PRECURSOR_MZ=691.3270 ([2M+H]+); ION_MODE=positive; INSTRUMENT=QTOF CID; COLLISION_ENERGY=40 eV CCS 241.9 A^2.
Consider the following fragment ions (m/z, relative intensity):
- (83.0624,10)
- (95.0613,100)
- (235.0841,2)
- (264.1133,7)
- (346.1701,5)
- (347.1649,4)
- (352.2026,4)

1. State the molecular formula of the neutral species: C17H20FN5O2
2. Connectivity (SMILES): Cc1[nH]ncc1CNC(=O)N1CCN(C(=O)c2cccc(F)c2)CC1
